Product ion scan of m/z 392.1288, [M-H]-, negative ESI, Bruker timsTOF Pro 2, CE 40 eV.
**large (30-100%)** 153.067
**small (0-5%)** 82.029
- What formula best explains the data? C18H23N3O5S
- Compound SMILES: CS(=O)(=O)c1cccc(NC(=O)CCCN2C(=O)NC3(CCCC3)C2=O)c1
- Chemical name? 4-{2,4-dioxo-1,3-diazaspiro[4.4]nonan-3-yl}-N-(3-methanesulfonylphenyl)butanamide
